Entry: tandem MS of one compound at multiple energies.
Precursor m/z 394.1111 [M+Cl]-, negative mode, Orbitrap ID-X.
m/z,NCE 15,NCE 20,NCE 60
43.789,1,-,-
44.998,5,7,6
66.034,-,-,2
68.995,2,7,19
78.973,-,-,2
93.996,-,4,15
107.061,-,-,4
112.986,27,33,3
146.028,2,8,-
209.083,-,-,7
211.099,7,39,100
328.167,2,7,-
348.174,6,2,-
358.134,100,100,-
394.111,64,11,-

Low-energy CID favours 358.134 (C17H20N5O2S-), whereas high-energy CID favours 211.099 (C12H11N4-).
Which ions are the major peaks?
358.134 C17H20N5O2S-; 211.099 C12H11N4-; 93.996 CH4NO2S-
Which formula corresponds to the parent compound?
C17H21N5O2S
Putative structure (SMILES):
C1C(Nc2nc(-c3cccnc3)nc3c2CCC3)CC1NS(C)(=O)=O
